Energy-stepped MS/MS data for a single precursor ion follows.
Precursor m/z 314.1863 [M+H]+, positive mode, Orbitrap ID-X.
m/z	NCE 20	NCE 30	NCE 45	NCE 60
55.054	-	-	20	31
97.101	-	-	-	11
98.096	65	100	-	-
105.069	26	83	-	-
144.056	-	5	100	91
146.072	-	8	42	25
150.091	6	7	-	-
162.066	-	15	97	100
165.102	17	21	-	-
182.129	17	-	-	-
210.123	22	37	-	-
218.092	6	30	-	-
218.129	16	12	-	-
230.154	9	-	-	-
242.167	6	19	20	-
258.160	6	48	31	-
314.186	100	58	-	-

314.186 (C18H24N3O2+) dominates at low energy and 162.066 (C8H8N3O+) at high energy.
- What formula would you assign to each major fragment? 258.160 C15H20N3O+, 218.129 C12H16N3O+, 218.092 C11H12N3O2+, 162.066 C8H8N3O+, 146.072 C8H8N3+, 144.056 C8H6N3+, 98.096 C6H12N+, 97.101 C7H13+
- Composition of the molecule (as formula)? C18H23N3O2
- SMILES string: CCOC(=O)c1nc(NC2CCCCCC2)c2ccccc2n1
